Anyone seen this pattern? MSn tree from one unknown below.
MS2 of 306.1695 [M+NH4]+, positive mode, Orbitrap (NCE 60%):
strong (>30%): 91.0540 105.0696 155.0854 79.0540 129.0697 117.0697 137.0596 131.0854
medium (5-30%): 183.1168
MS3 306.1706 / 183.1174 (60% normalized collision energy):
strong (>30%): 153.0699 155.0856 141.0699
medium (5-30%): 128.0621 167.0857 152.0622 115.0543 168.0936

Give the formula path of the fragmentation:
C17H24NO4+, minus C3H9NO4 gives C14H15+
Formula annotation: C17H20O4
What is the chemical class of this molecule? Prenol lipids / Terpene lactones
Pathway/superclass/class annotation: Terpenoids; Sesquiterpenoids
Give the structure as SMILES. C=C1C(=O)OC2C1CCC(=C)C1CC(OC(C)=O)C(=C)C12
Compound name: Zaluzanin D
Which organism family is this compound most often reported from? Asteraceae
